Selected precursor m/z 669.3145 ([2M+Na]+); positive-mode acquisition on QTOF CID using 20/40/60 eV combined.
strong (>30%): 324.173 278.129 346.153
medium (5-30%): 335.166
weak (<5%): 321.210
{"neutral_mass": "323.1634", "formula": "C19H21N3O2", "fragments": "346.153 C19H21N3NaO2+, 278.129 C17H16N3O+", "rdbe": "11", "smiles": "CCOC(CNC(=O)NCc1cccc(C#N)c1)c1ccccc1"}
